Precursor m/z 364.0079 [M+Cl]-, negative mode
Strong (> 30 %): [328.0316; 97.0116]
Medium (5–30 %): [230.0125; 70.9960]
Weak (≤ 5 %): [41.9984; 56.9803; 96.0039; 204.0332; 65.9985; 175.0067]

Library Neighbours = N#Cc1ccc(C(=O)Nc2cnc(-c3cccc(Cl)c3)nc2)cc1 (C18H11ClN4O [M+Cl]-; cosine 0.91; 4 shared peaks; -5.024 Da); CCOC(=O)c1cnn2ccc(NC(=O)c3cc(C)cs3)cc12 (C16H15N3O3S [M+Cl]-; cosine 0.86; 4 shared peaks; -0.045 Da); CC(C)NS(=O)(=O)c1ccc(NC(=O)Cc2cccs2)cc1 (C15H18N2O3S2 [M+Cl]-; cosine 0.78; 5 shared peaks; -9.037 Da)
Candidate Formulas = C16H12ClN3OS (-1.4 ppm), C8H15F4NO4S2 (+1.9 ppm), C9H8F5N5OS (+4.6 ppm); 44 CHNOPSFCl formulas within 5 ppm
Formula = C16H12ClN3OS
Precursor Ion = C16H12Cl2N3OS-
Neutral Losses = ClH (hydrogen chloride) to 328.0316
Diagnostic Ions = 41.9984 = cyanate
Smiles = Cc1ccsc1C(=O)Nc1cnc(-c2ccc(Cl)cc2)nc1
Instrument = Orbitrap ID-X, MSn scans merged into one pseudo-MS2
Collision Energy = merged NCE 15/20/40/60
